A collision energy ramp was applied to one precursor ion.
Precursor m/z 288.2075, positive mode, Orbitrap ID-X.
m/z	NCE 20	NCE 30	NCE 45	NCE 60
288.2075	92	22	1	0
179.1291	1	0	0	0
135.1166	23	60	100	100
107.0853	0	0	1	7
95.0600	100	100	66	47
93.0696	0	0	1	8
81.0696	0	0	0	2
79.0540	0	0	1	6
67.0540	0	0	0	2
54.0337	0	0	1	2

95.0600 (C5H7N2+) rules the low-energy spectrum, and 135.1166 (C10H15+) rules the high-energy one.
ADDUCT: [M+H]+
FRAGMENTS: 135.1166 C10H15+; 95.0600 C5H7N2+
FORMULA: C17H25N3O
SMILES: CN(Cc1nccn1C)C(=O)C12CC3CC(CC(C3)C1)C2
